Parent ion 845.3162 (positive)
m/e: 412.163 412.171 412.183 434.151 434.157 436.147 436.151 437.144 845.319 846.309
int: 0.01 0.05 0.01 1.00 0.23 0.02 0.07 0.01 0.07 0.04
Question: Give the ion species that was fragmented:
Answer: [2M+Na]+
Question: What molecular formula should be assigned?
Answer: C22H25N3O3S
Question: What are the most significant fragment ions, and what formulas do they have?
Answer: 434.151 C22H25N3NaO3S+
Question: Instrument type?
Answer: Bruker timsTOF Pro 2
Question: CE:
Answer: 20 eV
Question: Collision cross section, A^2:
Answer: 286.9
